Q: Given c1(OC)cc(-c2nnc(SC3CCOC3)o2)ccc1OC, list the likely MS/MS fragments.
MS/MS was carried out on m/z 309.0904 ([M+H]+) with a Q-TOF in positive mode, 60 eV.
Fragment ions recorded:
(77.0388 100) "C6H5+"
(148.0396 96)
(92.0496 70)
(122.0368 69) "C7H6O2+"
(164.0704 61)
(120.0447 58)
(163.0635 48)
(180.0119 42)
(121.0287 34) "C7H5O2+"
(94.0415 31) "C6H6O+"
(165.0546 31)
(102.0343 25)
(107.0123 25)
(79.0542 22) "C6H7+"
(128.0631 21)
(103.0426 18)
Ion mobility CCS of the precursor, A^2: 172.6
